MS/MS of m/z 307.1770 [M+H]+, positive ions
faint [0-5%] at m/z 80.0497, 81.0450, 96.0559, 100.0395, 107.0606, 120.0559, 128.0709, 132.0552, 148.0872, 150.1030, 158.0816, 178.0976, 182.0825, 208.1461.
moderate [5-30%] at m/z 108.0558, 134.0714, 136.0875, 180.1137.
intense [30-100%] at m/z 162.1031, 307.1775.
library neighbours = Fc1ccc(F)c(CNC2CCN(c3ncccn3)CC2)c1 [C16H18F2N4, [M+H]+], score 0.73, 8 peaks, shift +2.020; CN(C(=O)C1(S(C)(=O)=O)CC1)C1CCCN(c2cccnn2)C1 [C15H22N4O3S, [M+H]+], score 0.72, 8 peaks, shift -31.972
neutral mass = 306.1692
candidate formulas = C15H22N4O3 (+1.7 ppm), C13H24F2N4S (+2.4 ppm), C13H27N2O4P (-3.7 ppm), C9H23N8O2P (+5.1 ppm), C12H26N4O3S (-9.3 ppm); 15 CHNOPSFCl formulas within 10 ppm
formula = C15H22N4O3
fragments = 180.1137 C9H14N3O+, 162.1031 C9H12N3+, 136.0875 C7H10N3+
rdbe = 7
smiles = CCN(CC1CN(C2CCOC2=O)CCO1)c1cccnn1
instrument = Bruker timsTOF Pro 2
collision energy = 20/40/60 eV combined
ccs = 166.5
